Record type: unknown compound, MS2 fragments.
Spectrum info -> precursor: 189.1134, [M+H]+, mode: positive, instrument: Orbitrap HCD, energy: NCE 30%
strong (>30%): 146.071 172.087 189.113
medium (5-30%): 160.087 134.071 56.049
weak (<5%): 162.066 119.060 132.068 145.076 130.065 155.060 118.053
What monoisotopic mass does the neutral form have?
188.1062
Elemental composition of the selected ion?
C10H13N4+
Base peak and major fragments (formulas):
172.087 C10H10N3+; 160.087 C9H10N3+; 146.071 C8H8N3+; 134.071 C7H8N3+; 119.060 C7H7N2+; 56.049 C3H6N+
State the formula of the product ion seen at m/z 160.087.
C9H10N3+
Parent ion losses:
H3N (ammonia) to 172.087
Elemental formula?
C10H12N4
How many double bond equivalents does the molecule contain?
7
Please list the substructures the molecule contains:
primary amine, aniline nitrogen, benzene ring, imidazole
Translate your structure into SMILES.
NC1CN(c2nc3ccccc3[nH]2)C1
